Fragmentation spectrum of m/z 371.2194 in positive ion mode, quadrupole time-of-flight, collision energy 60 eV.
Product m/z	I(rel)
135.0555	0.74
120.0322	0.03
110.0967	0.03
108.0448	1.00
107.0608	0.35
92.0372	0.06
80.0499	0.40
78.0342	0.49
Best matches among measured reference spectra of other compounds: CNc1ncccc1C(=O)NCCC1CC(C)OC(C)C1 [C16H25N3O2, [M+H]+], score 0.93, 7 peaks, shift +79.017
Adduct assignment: [M+H]+
Candidate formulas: C19H26N6O2 (+1.1 ppm), C18H30F4O3 (-2.7 ppm), C19H28F6 (+7.0 ppm), C17H36Cl2N2O2 (-8.8 ppm), C11H27FN8O5 (+8.9 ppm); 52 CHNOPSFCl formulas within 10 ppm
Which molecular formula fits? C19H26N6O2
Ion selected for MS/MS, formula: C19H27N6O2+
Fragment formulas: 135.0555 C7H7N2O+; 108.0448 C6H6NO+; 107.0608 C6H7N2+; 80.0499 C5H6N+; 78.0342 C5H4N+
Double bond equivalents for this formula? 10
Translate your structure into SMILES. CNc1ncccc1C(=O)N1CCC(C2CC2)C1c1n[nH]c(=O)n1C(C)C
